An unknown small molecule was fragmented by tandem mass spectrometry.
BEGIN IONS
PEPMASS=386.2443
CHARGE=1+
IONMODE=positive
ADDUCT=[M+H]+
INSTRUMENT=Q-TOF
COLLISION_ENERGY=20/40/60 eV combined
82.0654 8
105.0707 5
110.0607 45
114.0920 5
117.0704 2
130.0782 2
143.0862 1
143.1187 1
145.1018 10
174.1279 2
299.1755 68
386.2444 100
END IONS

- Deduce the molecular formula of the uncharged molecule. C22H31N3O3
- Predicted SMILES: Cc1ccccc1C1CCCN1C(=O)C1CC(=O)N(CCN2CCOCC2)C1
